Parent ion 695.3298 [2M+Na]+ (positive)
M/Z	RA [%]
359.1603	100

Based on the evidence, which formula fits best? C18H20N6O
Instrument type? Bruker timsTOF Pro 2
CE: stepped 20/40/60 eV
Collision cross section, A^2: 259.7
